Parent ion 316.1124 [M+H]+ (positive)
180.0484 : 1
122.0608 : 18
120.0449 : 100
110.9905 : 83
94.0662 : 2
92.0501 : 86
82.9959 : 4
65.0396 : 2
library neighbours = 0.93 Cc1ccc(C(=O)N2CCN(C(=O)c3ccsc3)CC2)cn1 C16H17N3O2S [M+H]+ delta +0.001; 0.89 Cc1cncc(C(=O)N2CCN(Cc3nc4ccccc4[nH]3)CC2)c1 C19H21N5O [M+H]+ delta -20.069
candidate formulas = C14H22NO3PS (-2.2 ppm), C16H17N3O2S (+3.1 ppm), C15H19ClFNO3 (+4.4 ppm), C17H18NO3P (+8.5 ppm); 48 CHNOPSFCl formulas within 10 ppm
formula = C16H17N3O2S
fragments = 120.0449 C7H6NO+; 110.9905 C5H3OS+; 92.0501 C6H6N+
groups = amide; pyridine; piperazine; thiophene
smiles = Cc1ncccc1C(=O)N1CCN(C(=O)c2ccsc2)CC1
instrument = Bruker timsTOF Pro 2
collision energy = 40 eV
ccs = 174.9
